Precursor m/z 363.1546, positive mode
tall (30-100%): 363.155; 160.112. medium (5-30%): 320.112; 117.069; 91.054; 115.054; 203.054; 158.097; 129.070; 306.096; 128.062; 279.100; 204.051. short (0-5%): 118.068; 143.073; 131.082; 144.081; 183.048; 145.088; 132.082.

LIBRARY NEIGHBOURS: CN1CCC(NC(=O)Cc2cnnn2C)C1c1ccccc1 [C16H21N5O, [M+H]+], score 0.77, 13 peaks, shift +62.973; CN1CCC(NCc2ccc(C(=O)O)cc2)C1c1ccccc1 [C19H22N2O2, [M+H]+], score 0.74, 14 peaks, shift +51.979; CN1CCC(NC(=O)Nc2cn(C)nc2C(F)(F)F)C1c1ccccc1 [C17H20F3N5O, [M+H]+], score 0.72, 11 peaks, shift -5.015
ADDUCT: [M+H]+
CANDIDATE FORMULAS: C13H23ClN6O4 (+1.1 ppm), C18H22N2O6 (-1.3 ppm), C17H17F3N6 (+1.8 ppm); 93 CHNOPSFCl formulas within 10 ppm
FORMULA: C17H17F3N6
DIAGNOSTIC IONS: 91.054 = benzyl/tropylium
GROUPS: tertiary amine; benzene ring; pyrrolidine; pyrimidine; trifluoromethyl
SMILES: CN1CCC(Nc2cc(C(F)(F)F)nc3ncnn23)C1c1ccccc1
NAME: 1-methyl-2-phenyl-N-[5-(trifluoromethyl)-[1,2,4]triazolo[1,5-a]pyrimidin-7-yl]pyrrolidin-3-amine
INSTRUMENT: Bruker timsTOF Pro 2
COLLISION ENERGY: 20/40/60 eV combined
CCS: 185.6
